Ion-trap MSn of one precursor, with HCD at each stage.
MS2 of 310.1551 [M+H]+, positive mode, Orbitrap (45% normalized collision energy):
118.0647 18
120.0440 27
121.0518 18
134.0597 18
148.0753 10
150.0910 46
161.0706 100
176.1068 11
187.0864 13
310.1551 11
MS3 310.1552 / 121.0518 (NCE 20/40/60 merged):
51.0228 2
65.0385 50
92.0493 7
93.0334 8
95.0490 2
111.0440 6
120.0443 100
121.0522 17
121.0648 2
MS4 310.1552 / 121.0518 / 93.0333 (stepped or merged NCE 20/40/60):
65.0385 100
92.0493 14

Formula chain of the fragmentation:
C18H20N3O2+, minus C11H13N2O gives C7H7NO+, minus CH2N gives C6H5O+
What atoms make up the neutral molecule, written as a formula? C18H19N3O2. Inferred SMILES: COc1ccccc1N1CCN(c2nc3ccccc3o2)CC1.
